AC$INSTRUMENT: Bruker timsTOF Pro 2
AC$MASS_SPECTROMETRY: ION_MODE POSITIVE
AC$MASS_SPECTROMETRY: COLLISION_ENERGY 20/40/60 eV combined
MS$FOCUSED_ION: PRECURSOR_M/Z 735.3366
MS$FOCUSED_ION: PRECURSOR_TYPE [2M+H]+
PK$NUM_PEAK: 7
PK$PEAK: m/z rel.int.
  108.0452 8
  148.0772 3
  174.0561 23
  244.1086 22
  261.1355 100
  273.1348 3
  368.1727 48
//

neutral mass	367.1644
formula	C19H21N5O3
smiles	Cc1c(C(=O)NCc2ccc(O)nc2)nnn1-c1ccc(OC(C)C)cc1
